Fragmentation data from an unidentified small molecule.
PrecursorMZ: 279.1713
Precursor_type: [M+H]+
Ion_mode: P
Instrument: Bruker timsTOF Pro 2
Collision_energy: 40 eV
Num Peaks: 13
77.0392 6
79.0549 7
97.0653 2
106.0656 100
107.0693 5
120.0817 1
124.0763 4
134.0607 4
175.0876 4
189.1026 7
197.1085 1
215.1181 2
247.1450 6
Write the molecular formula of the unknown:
C15H22N2O3
What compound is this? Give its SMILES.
CCc1ccnc(C(=O)N2CC(OC)CC2COC)c1
Known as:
4-ethyl-2-[(2S,4R)-4-methoxy-2-(methoxymethyl)pyrrolidine-1-carbonyl]pyridine
